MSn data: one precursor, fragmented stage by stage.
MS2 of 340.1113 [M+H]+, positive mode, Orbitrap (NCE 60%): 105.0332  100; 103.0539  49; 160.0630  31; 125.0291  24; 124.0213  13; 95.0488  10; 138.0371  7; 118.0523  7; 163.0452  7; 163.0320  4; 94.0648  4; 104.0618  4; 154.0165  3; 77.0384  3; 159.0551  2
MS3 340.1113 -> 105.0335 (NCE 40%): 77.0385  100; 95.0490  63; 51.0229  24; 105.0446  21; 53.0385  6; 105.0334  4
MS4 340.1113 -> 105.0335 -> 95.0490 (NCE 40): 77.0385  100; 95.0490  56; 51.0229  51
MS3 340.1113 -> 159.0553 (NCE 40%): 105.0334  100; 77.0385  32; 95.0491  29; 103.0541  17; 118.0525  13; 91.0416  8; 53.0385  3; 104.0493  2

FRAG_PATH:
C18H18N3O2S+ -(C11H13N3OS)-> C7H5O+
C18H18N3O2S+ -(C9H11NOS)-> C9H7N2O+
{"formula": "C18H17N3O2S", "smiles": "c1(-c2ccccc2)nnc(CSc2ccc(NC(=O)CC)cc2)o1", "name": "N-(4-{[(5-PHENYL-1,3,4-OXADIAZOL-2-YL)METHYL]SULFANYL}PHENYL)PROPANAMIDE"}
